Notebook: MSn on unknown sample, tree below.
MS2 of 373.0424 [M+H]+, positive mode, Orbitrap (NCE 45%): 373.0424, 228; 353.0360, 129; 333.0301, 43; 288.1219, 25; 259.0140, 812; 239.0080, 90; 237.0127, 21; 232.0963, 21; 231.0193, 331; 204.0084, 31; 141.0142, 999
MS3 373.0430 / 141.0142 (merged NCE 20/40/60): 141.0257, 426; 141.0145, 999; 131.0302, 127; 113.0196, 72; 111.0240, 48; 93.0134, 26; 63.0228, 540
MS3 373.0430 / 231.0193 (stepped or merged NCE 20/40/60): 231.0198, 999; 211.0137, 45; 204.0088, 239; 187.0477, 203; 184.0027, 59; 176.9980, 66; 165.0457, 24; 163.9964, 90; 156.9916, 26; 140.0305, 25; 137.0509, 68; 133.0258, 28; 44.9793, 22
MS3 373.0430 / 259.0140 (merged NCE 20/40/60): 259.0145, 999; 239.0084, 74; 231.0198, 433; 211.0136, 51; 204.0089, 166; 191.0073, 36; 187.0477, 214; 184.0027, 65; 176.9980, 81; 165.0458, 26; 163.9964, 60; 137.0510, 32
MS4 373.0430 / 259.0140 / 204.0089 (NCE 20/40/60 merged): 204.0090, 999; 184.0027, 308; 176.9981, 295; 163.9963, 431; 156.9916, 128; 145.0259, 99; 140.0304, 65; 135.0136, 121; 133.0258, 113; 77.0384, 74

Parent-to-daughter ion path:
C16H10F5N2OS+, minus C9H7F3N2S gives C7H3F2O+
C16H10F5N2OS+, minus C7H4F2O gives C9H6F3N2S+
C16H10F5N2OS+, minus C3H5F3O gives C13H5F2N2S+
FORMULA	C16H9F5N2OS
SMILES	Cc1cc(C(F)(F)F)nc2sc(C(=O)c3ccc(F)cc3F)c(N)c12
